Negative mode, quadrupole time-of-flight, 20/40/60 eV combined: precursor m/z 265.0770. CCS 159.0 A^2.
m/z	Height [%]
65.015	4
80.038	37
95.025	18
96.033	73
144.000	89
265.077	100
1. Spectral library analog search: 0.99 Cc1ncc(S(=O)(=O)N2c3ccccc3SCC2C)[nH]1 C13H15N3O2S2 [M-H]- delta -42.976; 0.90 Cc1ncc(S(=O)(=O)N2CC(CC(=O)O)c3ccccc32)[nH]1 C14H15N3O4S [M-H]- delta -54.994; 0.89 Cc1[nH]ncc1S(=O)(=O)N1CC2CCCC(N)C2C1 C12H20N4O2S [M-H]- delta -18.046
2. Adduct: [M-H]-
3. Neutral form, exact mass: 266.0837
4. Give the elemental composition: C11H14N4O2S
5. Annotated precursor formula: C11H13N4O2S-
6. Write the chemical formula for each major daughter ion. 144.000 C4H4N2O2S-; 80.038 C4H4N2-; 65.015 C3HN2-
7. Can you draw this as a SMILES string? Cc1cccc(N(C)S(=O)(=O)c2cnc(C)[nH]2)n1
